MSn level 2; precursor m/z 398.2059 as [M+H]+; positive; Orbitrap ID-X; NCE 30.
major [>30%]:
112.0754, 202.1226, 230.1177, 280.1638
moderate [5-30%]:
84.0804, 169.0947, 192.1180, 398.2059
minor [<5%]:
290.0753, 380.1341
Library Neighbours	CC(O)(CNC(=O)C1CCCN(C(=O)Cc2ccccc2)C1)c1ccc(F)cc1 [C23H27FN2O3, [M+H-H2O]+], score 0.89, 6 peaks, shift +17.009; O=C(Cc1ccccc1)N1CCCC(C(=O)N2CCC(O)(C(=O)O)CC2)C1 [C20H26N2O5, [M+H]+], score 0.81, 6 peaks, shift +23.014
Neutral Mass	397.1977
Formula	C20H26F3N3O2
Fragments	280.1638 C12H21F3N3O+, 230.1177 C14H16NO2+, 202.1226 C13H16NO+, 169.0947 C6H12F3N2+, 112.0754 C6H10NO+, 84.0804 C5H10N+
Smiles	O=C(Cc1ccccc1)N1CCCC(C(=O)N2CCN(CC(F)(F)F)CC2)C1
Name	2-phenyl-1-{3-[4-(2,2,2-trifluoroethyl)piperazine-1-carbonyl]piperidin-1-yl}ethan-1-one
